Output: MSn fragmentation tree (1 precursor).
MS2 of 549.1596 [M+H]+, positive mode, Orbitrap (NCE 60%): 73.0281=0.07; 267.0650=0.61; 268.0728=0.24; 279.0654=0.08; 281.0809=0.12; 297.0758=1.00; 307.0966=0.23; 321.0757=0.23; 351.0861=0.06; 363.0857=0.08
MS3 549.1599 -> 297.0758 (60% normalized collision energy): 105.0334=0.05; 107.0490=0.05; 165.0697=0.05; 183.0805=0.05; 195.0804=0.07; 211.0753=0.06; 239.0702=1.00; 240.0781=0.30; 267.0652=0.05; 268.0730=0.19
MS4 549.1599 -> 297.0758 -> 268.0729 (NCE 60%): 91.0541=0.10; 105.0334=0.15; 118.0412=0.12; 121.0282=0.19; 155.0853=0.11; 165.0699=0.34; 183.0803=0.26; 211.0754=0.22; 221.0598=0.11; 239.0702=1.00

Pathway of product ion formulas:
C26H29O13+ -(C9H16O8)-> C17H13O5+ -(CHO)-> C16H12O4+
Question: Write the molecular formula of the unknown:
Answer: C26H28O13
Question: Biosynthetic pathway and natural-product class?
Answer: Shikimates and Phenylpropanoids / Isoflavonoids
Question: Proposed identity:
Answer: Puerarin 6''-O-xyloside
Question: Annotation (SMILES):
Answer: O=c1c(-c2ccc(O)cc2)coc2c(C3OC(COC4OCC(O)C(O)C4O)C(O)C(O)C3O)c(O)ccc12
Question: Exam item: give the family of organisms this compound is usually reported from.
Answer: Fabaceae
